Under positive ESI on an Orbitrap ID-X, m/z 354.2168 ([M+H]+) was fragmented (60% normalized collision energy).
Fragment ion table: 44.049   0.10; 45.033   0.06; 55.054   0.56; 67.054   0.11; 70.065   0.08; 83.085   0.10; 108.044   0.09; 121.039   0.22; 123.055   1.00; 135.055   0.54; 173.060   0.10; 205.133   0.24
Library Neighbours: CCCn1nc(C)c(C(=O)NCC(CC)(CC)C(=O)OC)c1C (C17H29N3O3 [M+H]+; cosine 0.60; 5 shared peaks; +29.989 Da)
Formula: C21H27N3O2
Precursor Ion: C21H28N3O2+
Smiles: CCC(CC)(CO)CNc1ncccc1C(=O)N1CCc2ccccc21
